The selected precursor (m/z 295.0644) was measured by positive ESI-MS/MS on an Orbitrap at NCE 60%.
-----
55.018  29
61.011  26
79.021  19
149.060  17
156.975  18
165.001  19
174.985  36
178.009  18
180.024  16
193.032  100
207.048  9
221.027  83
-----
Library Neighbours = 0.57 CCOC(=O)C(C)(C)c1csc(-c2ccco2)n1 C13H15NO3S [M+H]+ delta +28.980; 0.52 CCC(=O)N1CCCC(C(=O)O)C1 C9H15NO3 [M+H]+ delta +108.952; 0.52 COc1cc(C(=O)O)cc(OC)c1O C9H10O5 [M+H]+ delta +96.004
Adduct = [M+H]+
Formula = C14H14O5S
